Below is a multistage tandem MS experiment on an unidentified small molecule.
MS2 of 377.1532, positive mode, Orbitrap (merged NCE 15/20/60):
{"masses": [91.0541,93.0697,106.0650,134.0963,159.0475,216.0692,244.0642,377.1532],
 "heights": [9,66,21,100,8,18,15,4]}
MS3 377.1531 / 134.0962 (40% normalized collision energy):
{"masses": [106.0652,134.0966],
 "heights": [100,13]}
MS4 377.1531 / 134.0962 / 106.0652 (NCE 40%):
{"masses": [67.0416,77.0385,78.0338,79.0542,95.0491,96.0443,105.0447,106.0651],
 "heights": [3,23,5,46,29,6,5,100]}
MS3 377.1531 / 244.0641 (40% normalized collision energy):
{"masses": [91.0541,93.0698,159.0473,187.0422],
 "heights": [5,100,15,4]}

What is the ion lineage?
C19H25N2O4S+, minus C10H13NO4S gives C9H12N+, minus C2H4 gives C7H8N+
C19H25N2O4S+, minus C9H11N gives C10H14NO4S+
Adduct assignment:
[M+H]+
Based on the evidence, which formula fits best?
C19H24N2O4S
Inferred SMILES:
O=C(NCC(=O)N1CCCc2ccccc21)C1CC12CCS(=O)(=O)CC2
